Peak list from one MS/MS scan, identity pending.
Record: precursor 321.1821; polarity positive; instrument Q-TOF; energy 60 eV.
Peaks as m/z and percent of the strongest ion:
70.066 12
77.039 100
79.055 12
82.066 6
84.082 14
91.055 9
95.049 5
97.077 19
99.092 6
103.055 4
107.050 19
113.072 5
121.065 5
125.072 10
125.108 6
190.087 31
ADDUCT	[M+H]+
FORMULA	C17H24N2O4
SMILES	CCOC(=O)C(C)N1CCCN(C(=O)Oc2ccccc2)CC1
